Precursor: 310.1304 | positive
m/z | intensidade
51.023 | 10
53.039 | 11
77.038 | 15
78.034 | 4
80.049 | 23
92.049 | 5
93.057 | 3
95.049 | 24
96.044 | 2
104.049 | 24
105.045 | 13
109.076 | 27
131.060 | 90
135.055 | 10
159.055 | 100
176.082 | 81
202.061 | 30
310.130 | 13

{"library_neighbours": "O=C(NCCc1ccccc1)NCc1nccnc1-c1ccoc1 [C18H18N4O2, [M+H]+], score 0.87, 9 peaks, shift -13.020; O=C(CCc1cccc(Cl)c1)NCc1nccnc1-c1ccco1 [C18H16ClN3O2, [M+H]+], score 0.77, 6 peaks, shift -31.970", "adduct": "[M+H]+", "neutral_mass": "309.1226", "candidate_formulas": "C8H17ClFN9O (+0.8 ppm), C16H15N5O2 (+1.8 ppm), C13H19ClF3N3 (+3.8 ppm), C15H20ClN3O2 (-4.1 ppm), C8H19F4N5OS (-4.9 ppm); 17 CHNOPSFCl formulas within 5 ppm", "formula": "C16H15N5O2", "fragments": "202.061 C10H8N3O2+; 176.082 C9H10N3O+; 159.055 C9H7N2O+; 131.060 C8H7N2+; 109.076 C6H9N2+; 105.045 C6H5N2+; 80.049 C5H6N+; 77.038 C6H5+", "smiles": "O=C(NCc1cccnc1)NCc1nccnc1-c1ccco1", "instrument": "Orbitrap ID-X, MSn scans merged into one pseudo-MS2", "collision_energy": "merged NCE 15/20/40/60"}
